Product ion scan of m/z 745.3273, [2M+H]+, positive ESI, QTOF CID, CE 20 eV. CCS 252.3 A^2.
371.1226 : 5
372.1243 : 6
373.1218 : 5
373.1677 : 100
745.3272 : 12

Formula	C19H21FN4O3
